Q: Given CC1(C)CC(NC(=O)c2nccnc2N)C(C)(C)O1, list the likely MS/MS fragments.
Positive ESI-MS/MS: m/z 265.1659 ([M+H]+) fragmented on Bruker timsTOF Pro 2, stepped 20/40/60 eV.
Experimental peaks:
[94.0406]=30 <C4H4N3+>; [96.0564]=5 <C4H6N3+>; [109.1017]=13 <C8H13+>; [122.0355]=14 <C5H4N3O+>; [126.1281]=4 <C8H16N+>; [139.0620]=16 <C5H7N4O+>; [151.0623]=18 <C6H7N4O+>; [165.0784]=3 <C7H9N4O+>; [191.0938]=12 <C9H11N4O+>; [207.1249]=4 <C10H15N4O+>; [209.1040]=5 <C9H13N4O2+>; [247.1566]=8 <C13H19N4O+>; [265.1667]=100 <C13H21N4O2+>
Collision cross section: 171.3
